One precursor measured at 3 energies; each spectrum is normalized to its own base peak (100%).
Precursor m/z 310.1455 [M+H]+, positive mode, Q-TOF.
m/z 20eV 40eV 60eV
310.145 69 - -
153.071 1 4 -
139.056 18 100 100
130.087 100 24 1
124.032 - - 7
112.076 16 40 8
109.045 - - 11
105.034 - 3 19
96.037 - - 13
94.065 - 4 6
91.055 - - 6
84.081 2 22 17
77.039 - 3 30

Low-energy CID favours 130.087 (C6H12NO2+), whereas high-energy CID favours 139.056 (C8H8FO+).
FRAGMENTS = 139.056 C8H8FO+; 130.087 C6H12NO2+; 112.076 C6H10NO+; 109.045 C7H6F+; 96.037 C6H5F+; 84.081 C5H10N+; 77.039 C6H5+
FORMULA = C16H20FNO4
SMILES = OC(=O)C1CCN(C(=O)CCc2ccc(OC)c(F)c2)CC1
